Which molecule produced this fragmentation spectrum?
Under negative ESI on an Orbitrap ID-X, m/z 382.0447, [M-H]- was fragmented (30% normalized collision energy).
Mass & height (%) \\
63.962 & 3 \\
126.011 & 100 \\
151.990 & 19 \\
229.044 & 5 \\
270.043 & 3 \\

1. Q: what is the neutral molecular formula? C16H15ClFN3O3S
2. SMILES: O=S1(=O)CCCN1c1ccc(F)c(NC(=O)Cc2ccc(Cl)cn2)c1
